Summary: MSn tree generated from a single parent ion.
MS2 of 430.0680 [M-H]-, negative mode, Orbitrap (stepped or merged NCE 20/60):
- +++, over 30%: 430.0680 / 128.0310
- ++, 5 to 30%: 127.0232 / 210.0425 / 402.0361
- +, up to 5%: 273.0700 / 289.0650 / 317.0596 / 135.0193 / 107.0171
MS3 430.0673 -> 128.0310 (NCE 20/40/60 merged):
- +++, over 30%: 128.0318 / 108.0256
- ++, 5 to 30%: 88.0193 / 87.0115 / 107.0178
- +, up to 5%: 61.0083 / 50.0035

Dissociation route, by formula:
C20H14F2N3O4S- -(C14H10N2O4S)-> C6H4F2N-
- Determine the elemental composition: C20H15F2N3O4S
- Translate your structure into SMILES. CCN1C(=O)c2cc(S(=O)(=O)Nc3cc(F)ccc3F)ccc2Oc2cccnc21
